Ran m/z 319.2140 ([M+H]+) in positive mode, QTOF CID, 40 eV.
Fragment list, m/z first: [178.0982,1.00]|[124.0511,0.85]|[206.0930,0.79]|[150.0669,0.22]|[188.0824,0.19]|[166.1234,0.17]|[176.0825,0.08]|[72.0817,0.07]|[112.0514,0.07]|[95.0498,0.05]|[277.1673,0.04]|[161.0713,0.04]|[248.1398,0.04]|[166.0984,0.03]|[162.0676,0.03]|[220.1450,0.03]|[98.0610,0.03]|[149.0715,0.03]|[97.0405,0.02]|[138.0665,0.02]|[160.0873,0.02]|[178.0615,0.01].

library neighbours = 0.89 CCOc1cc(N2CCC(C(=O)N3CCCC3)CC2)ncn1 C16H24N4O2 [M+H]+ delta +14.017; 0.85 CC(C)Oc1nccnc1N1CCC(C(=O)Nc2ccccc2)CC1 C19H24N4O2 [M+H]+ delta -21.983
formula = C17H26N4O2
fragments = 206.0930 C10H12N3O2+, 188.0824 C10H10N3O+, 178.0982 C9H12N3O+, 150.0669 C7H8N3O+, 124.0511 C5H6N3O+
rdbe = 7
smiles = CC(C)Oc1nccnc1N1CCC(C(=O)N2CCCC2)CC1
